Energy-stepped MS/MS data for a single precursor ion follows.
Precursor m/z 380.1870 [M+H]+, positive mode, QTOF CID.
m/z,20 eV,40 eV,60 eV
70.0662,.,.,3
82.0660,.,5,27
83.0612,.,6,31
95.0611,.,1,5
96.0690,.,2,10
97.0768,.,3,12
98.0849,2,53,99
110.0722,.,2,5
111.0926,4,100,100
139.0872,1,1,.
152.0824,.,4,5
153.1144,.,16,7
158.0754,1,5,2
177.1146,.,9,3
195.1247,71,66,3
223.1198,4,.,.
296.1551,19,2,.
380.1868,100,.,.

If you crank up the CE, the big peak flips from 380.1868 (C16H26N7O2S+) to 111.0926 (C6H11N2+).
Q: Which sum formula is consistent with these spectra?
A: C16H25N7O2S
Q: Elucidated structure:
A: Cc1nc(CN2CCN(CC(=O)Nc3nnc(CC(C)C)s3)CC2)no1
